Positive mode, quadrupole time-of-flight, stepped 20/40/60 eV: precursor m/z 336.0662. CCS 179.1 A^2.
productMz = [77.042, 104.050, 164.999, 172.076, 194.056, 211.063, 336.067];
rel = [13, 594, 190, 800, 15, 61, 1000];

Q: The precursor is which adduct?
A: [M+Na]+
Q: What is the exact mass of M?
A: 313.0773
Q: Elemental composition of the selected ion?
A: C17H15NNaO3S+
Q: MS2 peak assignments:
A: 172.076 C11H10NO+, 164.999 C6H6NaO2S+
Q: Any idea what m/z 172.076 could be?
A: C11H10NO+
Q: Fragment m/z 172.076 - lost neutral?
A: C6H5NaO2S
Q: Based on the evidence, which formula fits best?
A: C17H15NO3S
Q: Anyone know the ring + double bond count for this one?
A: 11
Q: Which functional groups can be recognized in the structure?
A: benzene ring
Q: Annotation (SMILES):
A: O=S(=O)(Cc1nc(-c2ccccc2)oc1C)c1ccccc1
Q: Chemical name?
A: 4-[(benzenesulfonyl)methyl]-5-methyl-2-phenyl-1,3-oxazole
